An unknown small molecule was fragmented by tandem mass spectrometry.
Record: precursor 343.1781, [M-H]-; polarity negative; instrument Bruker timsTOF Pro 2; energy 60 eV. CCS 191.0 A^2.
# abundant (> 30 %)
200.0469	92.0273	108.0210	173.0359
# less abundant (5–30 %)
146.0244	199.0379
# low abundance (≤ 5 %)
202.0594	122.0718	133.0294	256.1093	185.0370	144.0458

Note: [M-H]- assumed; M = 343.1781 + 1.0073 = 344.1854 Da.
10 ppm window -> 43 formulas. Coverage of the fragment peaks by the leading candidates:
C11H24N10OS -0.4 ppm, 95%
C18H24N4O3 +1.6 ppm, 99%
C15H28ClF3N2O +3.3 ppm, 93%
C13H25ClN8O +4.0 ppm, 95%
C14H20N10O +9.4 ppm, 99%
Fragment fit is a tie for C18H24N4O3 and C14H20N10O. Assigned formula C18H24N4O3 (+1.6 ppm, RDBE 9).
What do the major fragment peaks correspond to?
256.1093 C14H14N3O2-, loss of C4H9NO
200.0469 C10H6N3O2-, loss of C8H17NO
146.0244 C8H4NO2-, loss of C10H19N3O
133.0294 C8H5O2-, loss of C10H18N4O
122.0718 C6H8N3-, loss of C12H15NO3
108.0210 C4H2N3O-, loss of C14H21NO2
92.0273 C4H2N3-, loss of C14H21NO3
Portions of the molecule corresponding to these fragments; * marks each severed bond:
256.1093 *Oc1cccc(C(=O)Nc2ccn(C(C)(C)C)n2)c1
200.0469 *Oc1cccc(C(=O)Nc2ccn(*)n2)c1
146.0244 *COc1cccc(C(=O)N*)c1
108.0210 *C(=O)Nc1ccn(*)n1
It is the C18H24N4O3 compound drawn as CN(C)C(=O)COc1cccc(C(=O)Nc2ccn(C(C)(C)C)n2)c1.
